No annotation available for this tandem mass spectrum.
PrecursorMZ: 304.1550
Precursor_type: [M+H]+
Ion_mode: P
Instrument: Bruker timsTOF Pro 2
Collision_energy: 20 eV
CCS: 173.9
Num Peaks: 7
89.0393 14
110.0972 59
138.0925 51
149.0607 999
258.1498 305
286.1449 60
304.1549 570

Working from [M+H]+: M = 304.1550 - 1.0073 = 303.1477 Da.
23 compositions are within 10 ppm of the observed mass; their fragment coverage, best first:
C10H21N7O2S -0.1 ppm, 100%
C17H21NO4 +2.2 ppm, 100%
C11H22N5O3P +5.6 ppm, 100%
C15H18FN5O -6.0 ppm, 100%
Tie-break: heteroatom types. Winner C17H21NO4 (+2.2 ppm, RDBE 8); runner-up C10H21N7O2S needs more element kinds.
Annotated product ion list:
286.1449 C17H20NO3+, loss of water (H2O)
258.1498 C16H20NO2+, loss of formic acid (or H2O + CO) (CH2O2)
149.0607 C9H9O2+, loss of C8H13NO2
138.0925 C8H12NO+, loss of C9H10O3
110.0972 C7H12N+, loss of C10H10O4
Substructure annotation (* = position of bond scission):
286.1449 *C(=O)C12CCCC1CN(C(=O)c1ccc(COC)cc1)C2
258.1498 *C12CCCC1CN(C(=O)c1ccc(COC)cc1)C2
149.0607 *C(=O)c1ccc(COC)cc1
110.0972 *N1CC2CCCC2(*)C1
Identified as COCc1ccc(C(=O)N2CC3CCCC3(C(=O)O)C2)cc1 (molecular formula C17H21NO4).
